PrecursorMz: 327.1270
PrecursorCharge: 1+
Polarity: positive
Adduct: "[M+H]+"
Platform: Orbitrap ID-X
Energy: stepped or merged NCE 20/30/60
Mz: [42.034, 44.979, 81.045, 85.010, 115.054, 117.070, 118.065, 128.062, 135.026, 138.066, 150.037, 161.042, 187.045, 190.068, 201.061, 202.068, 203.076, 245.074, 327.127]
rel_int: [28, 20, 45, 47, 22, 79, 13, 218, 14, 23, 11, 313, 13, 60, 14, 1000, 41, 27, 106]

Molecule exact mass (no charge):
326.1201
Precursor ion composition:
C17H19N4OS+
Assign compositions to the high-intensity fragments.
202.068 C12H12NS+; 190.068 C11H12NS+; 81.045 C4H5N2+
Annotate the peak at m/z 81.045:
C4H5N2+
What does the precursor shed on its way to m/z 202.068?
C5H7N3O
What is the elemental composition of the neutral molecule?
C17H18N4OS
RDBE:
11
Functional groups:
amide, benzene ring, pyrazole, thiazole
Deduced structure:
Cc1ccccc1-c1nc(C)c(CNC(=O)Cn2cccn2)s1
